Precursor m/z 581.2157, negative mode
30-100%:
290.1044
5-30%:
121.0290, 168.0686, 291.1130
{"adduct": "[2M-H]-", "formula": "C15H17NO5", "fragments": "290.1044 C15H16NO5-, 121.0290 C7H5O2-", "smiles": "O=C(NC1CCC(C(=O)O)CC1)c1cccc2c1OCO2", "instrument": "Bruker timsTOF Pro 2", "collision_energy": "60 eV", "ccs": "228.4"}
